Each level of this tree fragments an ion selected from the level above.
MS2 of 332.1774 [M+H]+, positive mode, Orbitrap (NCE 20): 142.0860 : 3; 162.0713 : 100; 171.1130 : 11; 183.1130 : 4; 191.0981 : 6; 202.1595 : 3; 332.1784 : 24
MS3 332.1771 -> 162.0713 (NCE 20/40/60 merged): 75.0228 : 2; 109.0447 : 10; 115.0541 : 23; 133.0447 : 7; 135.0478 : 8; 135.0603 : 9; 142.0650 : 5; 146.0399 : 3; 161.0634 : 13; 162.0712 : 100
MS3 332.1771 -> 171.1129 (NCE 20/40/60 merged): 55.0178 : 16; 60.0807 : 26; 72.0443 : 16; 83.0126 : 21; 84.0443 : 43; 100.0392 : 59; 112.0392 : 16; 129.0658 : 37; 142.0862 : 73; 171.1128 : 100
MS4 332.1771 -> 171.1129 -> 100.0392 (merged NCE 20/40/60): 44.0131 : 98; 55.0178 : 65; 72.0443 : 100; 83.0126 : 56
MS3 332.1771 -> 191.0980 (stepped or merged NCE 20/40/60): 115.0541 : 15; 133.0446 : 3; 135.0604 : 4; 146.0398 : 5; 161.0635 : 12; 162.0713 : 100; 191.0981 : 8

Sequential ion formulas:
C18H23FN3O2+ -(C8H14N2O2)-> C10H9FN+
C18H23FN3O2+ -(C10H8FN)-> C8H15N2O2+ -(C4H9N)-> C4H6NO2+
C18H23FN3O2+ -(C7H11NO2)-> C11H12FN2+
FORMULA	C18H22FN3O2
SMILES	CC(C)NC(=O)C1CC(=O)N(CCc2c[nH]c3ccc(F)cc23)C1
